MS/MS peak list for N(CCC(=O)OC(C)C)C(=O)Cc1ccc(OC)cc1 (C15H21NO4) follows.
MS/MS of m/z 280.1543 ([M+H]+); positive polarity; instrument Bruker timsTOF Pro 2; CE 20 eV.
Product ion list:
72.045 <7>, 90.055 <60>, 121.065 <66>, 132.102 <6>, 150.092 <31>, 178.087 <29>, 220.097 <100>, 238.108 <38>
